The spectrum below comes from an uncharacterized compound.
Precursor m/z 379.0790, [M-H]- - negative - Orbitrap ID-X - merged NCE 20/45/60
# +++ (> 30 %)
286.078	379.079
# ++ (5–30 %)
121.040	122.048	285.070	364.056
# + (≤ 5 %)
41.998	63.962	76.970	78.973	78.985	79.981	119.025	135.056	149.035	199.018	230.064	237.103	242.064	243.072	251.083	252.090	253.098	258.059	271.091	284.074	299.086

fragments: 364.056 C16H16N2O4S2-, 286.078 C15H14N2O2S-, 285.070 C15H13N2O2S-, 78.973 HNO2S-, 41.998 CNO-
formula: C17H20N2O4S2
smiles: COc1ccc(NC(=O)c2csc3c2CCCC3)cc1NS(C)(=O)=O
